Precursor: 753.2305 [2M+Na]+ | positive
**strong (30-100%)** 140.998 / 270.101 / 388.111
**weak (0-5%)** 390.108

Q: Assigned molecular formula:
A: C17H20FN3O3S
Q: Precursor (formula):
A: C34H40F2N6NaO6S2+
Q: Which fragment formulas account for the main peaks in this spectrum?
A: 270.101 C13H14FN3NaO+
Q: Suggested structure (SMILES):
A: CC(CC(=O)Nc1ccnn1C1CCS(=O)(=O)C1)c1ccc(F)cc1
Q: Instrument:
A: Bruker timsTOF Pro 2
Q: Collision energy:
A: 60 eV
Q: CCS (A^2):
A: 255.1
